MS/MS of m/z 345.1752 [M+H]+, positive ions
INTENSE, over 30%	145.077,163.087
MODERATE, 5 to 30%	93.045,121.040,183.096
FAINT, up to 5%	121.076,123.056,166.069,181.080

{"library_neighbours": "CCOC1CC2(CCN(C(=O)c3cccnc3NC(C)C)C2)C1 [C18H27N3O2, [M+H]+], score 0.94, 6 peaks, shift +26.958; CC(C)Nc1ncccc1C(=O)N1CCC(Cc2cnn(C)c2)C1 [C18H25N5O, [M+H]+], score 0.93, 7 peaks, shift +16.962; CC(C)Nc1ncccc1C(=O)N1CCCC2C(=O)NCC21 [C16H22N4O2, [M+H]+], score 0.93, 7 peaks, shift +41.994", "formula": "C18H24N4OS", "smiles": "Cc1csc(C2CCN(C(=O)c3cccnc3NC(C)C)CC2)n1", "instrument": "Bruker timsTOF Pro 2", "collision_energy": "40 eV", "ccs": "189.5"}
